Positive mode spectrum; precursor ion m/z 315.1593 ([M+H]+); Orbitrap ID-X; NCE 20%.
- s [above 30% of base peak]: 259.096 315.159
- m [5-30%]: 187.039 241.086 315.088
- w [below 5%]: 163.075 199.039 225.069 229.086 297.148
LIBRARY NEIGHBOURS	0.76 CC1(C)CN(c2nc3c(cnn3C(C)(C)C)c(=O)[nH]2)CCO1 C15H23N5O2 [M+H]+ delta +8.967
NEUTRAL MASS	314.1518
FORMULA	C19H22O4
FRAGMENTS	259.096 C15H15O4+; 241.086 C15H13O3+; 187.039 C11H7O3+
CLASS	Furanocoumarins
SMILES	CC(C)=CCc1c2c(cc3ccc(=O)oc13)CC(C(C)(C)O)O2
